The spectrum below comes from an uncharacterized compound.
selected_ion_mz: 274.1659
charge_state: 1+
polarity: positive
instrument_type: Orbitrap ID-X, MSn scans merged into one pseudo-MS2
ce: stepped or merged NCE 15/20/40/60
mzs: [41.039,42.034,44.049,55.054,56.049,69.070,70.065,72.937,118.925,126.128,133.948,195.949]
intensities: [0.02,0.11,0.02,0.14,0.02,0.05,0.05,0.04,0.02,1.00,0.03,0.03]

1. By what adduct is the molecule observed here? [M+H]+
2. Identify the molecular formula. C14H19N5O
3. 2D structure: CC1(C)CCN(Cc2nc(-c3ccncn3)no2)CC1
